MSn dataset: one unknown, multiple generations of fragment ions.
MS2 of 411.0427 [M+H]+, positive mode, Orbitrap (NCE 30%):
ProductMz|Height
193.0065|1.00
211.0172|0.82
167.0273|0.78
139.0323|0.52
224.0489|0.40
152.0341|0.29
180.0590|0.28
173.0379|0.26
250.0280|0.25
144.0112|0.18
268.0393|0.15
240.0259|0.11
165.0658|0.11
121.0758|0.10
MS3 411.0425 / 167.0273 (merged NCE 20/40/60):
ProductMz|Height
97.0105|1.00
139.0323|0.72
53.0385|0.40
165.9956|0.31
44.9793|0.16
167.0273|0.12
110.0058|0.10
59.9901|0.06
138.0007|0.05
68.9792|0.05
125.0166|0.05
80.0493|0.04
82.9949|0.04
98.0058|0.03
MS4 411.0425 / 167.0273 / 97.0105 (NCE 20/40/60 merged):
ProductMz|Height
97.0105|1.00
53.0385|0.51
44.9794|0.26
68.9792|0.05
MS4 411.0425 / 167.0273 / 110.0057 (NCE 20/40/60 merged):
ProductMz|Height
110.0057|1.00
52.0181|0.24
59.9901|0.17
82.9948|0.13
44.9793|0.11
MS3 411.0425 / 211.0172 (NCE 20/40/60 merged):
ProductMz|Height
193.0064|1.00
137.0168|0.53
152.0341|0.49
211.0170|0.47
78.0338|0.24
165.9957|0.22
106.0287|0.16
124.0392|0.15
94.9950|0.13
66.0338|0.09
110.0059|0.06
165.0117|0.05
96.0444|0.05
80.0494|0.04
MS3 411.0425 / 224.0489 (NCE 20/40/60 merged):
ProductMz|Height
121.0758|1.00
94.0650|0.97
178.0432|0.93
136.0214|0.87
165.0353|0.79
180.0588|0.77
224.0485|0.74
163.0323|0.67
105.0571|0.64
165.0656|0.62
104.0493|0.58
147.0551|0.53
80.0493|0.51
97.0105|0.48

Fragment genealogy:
C15H15N4O6S2+, minus C8H8N2O5S gives C7H7N2OS+, minus C2H3NO gives C5H4NS+
C15H15N4O6S2+, minus C7H8N2O3S gives C8H7N2O3S+
C15H15N4O6S2+, minus C6H5NO4S gives C9H10N3O2S+
1. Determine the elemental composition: C15H14N4O6S2
2. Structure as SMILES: Nc1nc(C(=CCC(=O)O)C(=O)NC2C(=O)N3C(C(=O)O)=CCSC23)cs1
3. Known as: ceftibuten
